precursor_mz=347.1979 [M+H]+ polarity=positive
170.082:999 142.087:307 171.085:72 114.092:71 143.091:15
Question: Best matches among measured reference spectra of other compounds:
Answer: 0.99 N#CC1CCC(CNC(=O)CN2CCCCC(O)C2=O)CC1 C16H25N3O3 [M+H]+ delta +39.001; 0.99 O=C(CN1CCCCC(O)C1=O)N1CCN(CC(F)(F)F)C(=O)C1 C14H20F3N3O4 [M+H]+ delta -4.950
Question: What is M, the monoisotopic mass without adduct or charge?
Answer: 346.1893
Question: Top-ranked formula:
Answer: C19H26N2O4
Question: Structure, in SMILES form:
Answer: COc1cccc(C2(CNC(=O)CN3CCCCC(O)C3=O)CC2)c1
Question: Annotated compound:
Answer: 2-(3-hydroxy-2-oxoazepan-1-yl)-N-{[1-(3-methoxyphenyl)cyclopropyl]methyl}acetamide
Question: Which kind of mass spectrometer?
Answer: Bruker timsTOF Pro 2
Question: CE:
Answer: 20 eV
Question: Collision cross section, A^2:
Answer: 262.0
